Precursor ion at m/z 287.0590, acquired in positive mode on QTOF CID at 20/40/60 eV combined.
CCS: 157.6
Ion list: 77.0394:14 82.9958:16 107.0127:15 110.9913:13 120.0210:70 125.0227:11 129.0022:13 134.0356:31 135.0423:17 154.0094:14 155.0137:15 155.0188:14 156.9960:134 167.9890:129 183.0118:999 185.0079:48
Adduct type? [M+H]+
Top-ranked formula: C12H14O6S
Substructures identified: ester; methoxy; benzene ring
Identity: methyl 3-(2,3-dihydro-1,4-benzodioxine-6-sulfonyl)propanoate
Molecular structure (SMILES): COC(=O)CCS(=O)(=O)c1ccc2c(c1)OCCO2
